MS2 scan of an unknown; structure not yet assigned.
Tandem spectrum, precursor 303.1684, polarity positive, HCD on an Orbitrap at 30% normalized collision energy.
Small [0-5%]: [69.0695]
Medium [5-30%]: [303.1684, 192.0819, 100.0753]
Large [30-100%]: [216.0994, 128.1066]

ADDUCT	[M+H]+
FRAGMENTS	216.0994 C11H13F3N+; 128.1066 C7H14NO+; 100.0753 C5H10NO+
DIAGNOSTIC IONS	100.0753 = methylene-morpholinium
FORMULA	C15H21F3N2O
SMILES	C(CCNCc1ccccc1C(F)(F)F)N1CCOCC1
